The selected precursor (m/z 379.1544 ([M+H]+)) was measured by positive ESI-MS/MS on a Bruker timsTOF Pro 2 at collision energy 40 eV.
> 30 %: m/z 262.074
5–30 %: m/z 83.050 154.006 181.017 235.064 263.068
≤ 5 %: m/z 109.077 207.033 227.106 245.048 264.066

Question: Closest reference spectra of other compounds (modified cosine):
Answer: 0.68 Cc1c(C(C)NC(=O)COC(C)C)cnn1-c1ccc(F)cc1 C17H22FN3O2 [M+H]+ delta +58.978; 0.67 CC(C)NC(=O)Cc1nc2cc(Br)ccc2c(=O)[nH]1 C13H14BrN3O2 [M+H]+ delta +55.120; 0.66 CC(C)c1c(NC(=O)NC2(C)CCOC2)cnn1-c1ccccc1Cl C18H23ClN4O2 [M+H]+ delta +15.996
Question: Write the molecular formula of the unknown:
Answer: C18H23ClN4O3
Question: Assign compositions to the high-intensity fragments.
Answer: 262.074 C13H13ClN3O+, 235.064 C12H12ClN2O+, 181.017 C8H6ClN2O+, 154.006 C7H5ClNO+, 83.050 C5H7O+
Question: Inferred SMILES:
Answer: CC(C)(CC(N)=O)NC(=O)C1CCN(c2noc3ccc(Cl)cc23)CC1
